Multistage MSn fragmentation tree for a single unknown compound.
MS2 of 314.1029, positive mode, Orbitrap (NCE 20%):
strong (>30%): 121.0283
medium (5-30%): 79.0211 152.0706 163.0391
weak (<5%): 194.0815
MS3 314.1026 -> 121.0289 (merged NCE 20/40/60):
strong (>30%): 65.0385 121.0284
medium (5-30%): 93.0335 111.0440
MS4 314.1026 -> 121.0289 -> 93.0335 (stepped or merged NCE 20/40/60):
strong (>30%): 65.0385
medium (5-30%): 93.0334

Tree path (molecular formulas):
C17H16NO5+ -(C10H11NO3)-> C7H5O2+ -(CO)-> C6H5O+
ADDUCT	[M+H]+
FORMULA	C17H15NO5
NAME	Parcetasal
SMILES	CC(=O)Nc1ccc(OC2(C)OC(=O)c3ccccc3O2)cc1
